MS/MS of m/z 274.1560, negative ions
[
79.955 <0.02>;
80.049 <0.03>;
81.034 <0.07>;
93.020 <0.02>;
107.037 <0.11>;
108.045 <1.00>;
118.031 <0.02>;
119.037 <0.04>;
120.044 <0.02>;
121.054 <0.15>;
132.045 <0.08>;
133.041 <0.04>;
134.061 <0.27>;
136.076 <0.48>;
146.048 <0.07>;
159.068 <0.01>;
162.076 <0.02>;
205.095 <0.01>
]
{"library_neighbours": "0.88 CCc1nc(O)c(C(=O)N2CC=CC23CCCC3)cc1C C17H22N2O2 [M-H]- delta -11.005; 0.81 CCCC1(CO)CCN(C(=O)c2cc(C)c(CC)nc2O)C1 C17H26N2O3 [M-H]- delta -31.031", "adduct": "[M-H]-", "formula": "C15H21N3O2", "precursor_ion": "C15H20N3O2-", "fragments": "136.076 C8H10NO-; 134.061 C8H8NO-; 121.054 C7H7NO-; 108.045 C6H6NO-; 107.037 C6H5NO-", "smiles": "CCc1nc(O)c(C(=O)NC2CC3(C2)CC3N)cc1C", "instrument": "Bruker timsTOF Pro 2", "collision_energy": "60 eV", "ccs": "256.6"}
